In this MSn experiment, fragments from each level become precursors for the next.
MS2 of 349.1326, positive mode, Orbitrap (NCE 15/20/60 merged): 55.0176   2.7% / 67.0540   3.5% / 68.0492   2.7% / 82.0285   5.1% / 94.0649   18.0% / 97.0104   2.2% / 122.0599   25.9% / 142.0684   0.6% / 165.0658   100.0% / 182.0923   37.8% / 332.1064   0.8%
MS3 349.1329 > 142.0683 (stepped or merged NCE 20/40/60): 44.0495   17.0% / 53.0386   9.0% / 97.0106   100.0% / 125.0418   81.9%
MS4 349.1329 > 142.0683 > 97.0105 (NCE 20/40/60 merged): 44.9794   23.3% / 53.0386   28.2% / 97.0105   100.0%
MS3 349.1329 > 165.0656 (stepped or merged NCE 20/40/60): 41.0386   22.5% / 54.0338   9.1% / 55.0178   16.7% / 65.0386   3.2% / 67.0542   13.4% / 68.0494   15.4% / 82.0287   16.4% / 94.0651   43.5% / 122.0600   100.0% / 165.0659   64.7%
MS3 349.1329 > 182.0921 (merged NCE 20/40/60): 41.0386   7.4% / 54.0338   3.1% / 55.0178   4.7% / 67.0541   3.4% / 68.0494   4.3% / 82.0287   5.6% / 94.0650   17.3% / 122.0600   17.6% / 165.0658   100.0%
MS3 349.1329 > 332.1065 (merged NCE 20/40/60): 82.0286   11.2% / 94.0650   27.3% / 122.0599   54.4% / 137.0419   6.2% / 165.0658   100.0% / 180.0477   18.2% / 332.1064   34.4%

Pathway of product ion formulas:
C16H21N4O3S+ -(C9H9N3O3)-> C7H12NS+ -(C2H7N)-> C5H5S+
C16H21N4O3S+ -(C8H12N2OS)-> C8H9N2O2+
C16H21N4O3S+ -(C8H9NOS)-> C8H12N3O2+
C16H21N4O3S+ -(H3N)-> C16H18N3O3S+
ADDUCT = [M+H]+
FORMULA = C16H20N4O3S
SMILES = CC(Cc1ccsc1)NC(=O)NCc1cn(C2CC2)c(=O)[nH]c1=O
